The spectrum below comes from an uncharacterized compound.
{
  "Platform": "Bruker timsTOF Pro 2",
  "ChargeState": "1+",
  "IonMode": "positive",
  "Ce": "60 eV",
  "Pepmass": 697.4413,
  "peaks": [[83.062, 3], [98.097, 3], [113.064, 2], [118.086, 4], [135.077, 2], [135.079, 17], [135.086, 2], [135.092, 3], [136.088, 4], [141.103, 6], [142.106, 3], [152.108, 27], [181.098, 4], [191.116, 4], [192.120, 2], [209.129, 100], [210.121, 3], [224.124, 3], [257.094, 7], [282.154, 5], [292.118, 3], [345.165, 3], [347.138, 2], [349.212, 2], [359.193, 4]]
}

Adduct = [2M+H]+
Formula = C18H28N4O3
Smiles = COc1ccccc1CCNC(=O)CNC(=O)NC1CCC(N)CC1
